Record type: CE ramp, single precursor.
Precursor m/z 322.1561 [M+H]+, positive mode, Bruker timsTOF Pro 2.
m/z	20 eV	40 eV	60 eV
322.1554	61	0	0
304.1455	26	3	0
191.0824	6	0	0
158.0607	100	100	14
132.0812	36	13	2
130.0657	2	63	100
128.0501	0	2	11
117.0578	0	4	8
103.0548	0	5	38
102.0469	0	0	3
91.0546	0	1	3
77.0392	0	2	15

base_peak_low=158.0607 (C10H8NO+); base_peak_high=130.0657 (C9H8N+)
Question: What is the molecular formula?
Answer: C19H19N3O2
Question: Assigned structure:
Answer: CCC(=O)Nc1cccc(NC(=O)c2cccc3c2ccn3C)c1
